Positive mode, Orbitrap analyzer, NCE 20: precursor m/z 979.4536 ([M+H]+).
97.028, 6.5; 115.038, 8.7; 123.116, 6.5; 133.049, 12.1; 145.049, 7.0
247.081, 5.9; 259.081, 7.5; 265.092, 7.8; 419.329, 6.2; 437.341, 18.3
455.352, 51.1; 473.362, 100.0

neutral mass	978.4494
formula	C46H74O20S
fragments	473.362 C30H49O4+, 455.352 C30H47O3+, 437.341 C30H45O2+, 133.049 C5H9O4+, 115.038 C5H7O3+
np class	Terpenoids / Triterpenoids / Dammarane and Protostane triterpenoids
smiles	CC(C)=CC1COC23CC4(CO2)C(CCC2C5(C)CCC(OC6OCC(O)C(OC7OC(COS(=O)(=O)O)C(O)C(O)C7O)C6OC6OC(CO)C(O)C6O)C(C)(C)C5CCC24C)C3C1(C)O
name	Bacopaside I
